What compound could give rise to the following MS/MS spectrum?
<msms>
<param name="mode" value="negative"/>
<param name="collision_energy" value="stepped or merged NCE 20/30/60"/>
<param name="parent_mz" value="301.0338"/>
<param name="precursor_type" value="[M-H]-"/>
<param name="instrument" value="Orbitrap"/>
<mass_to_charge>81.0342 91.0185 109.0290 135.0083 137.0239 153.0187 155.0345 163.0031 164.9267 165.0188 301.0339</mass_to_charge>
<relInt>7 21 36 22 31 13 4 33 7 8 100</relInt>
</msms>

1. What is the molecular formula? C15H10O7
2. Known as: Robinetin
3. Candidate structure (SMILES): c1(=O)c(O)c(-c2cc(O)c(O)c(O)c2)oc2cc(O)ccc12
